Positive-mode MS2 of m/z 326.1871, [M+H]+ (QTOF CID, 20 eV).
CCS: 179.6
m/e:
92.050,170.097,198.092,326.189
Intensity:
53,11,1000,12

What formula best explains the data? C19H23N3O2. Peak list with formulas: 198.092 C13H12NO+, 92.050 C6H6N+. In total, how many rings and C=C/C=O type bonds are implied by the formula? 10. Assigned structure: C1CCC(NCc2ccc(OCc3ccncc3)cc2)C(=O)NC1. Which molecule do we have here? 3-[({4-[(pyridin-4-yl)methoxy]phenyl}methyl)amino]azepan-2-one.
